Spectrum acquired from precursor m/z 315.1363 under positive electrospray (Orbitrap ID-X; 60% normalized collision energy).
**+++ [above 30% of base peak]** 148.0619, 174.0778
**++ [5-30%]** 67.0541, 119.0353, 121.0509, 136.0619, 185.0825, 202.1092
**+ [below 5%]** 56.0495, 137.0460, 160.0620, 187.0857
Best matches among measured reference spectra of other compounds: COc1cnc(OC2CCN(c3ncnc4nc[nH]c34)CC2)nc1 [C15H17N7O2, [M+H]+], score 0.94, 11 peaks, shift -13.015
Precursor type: [M+H]+
Possible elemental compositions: C15H15FN6O (-0.4 ppm), C13H25F2O2PS (+3.0 ppm), C18H14N6 (+3.3 ppm), C12H16F2N6O2 (-4.0 ppm), C14H28ClFS2 (-4.7 ppm); 26 CHNOPSFCl formulas within 5 ppm
MolecularFormula: C15H15FN6O
Fragment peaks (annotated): 202.1092 C10H12N5+; 174.0778 C8H8N5+; 148.0619 C6H6N5+; 136.0619 C5H6N5+; 67.0541 C5H7+
In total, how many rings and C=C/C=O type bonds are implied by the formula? 11
Structure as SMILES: n1cnc2nc[nH]c2c1N1CCC(COc2ccc(F)cn2)C1
